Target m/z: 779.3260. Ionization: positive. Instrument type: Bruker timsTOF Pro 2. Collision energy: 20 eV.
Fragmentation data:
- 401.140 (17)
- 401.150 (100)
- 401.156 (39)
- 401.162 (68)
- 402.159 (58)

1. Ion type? [2M+Na]+
2. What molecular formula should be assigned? C19H21F3N4O
3. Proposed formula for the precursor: C38H42F6N8NaO2+
